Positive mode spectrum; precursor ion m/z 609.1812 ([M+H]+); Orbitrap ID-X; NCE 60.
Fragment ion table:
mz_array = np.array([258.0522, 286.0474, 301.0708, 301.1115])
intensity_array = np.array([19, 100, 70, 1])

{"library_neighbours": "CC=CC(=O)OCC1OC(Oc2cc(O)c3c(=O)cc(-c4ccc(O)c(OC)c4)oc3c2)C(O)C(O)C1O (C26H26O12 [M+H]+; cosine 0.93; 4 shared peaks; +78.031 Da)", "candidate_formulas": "C28H32O15 (-0.3 ppm), C38H28ClF3O2 (+1.5 ppm), C16H38ClFN6O11S2 (+4.4 ppm); 467 CHNOPSFCl formulas within 5 ppm", "formula": "C28H32O15", "class": "Flavonoids / Flavonoid glycosides", "np_class": "Shikimates and Phenylpropanoids > Flavonoids > Flavones", "smiles": "COc1cc(-c2cc(=O)c3c(O)cc(OC4OC(CO)C(O)C(O)C4OC4OC(C)C(O)C(O)C4O)cc3o2)ccc1O", "name": "7-O-[alpha-L-rhamnosyl-(1->2)-beta-D-glucosyl]chrysoeriol"}
